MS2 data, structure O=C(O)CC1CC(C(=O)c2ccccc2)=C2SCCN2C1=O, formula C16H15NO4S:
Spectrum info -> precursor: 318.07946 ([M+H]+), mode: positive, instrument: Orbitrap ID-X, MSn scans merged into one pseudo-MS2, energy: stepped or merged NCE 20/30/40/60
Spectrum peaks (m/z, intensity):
ABUNDANT: m/z 51.02287 [C4H3+] 77.03845 [C6H5+] 95.04909 105.03345 [C7H5O+] 196.04259 [C9H10NO2S+] 300.06899 [C16H14NO3S+] 318.07900 [C16H16NO4S+]
LESS ABUNDANT: m/z 61.01061 [C2H5S+] 134.09633 166.03211 [C8H8NOS+] 167.03998 [C8H9NOS+] 168.04776 [C8H10NOS+]
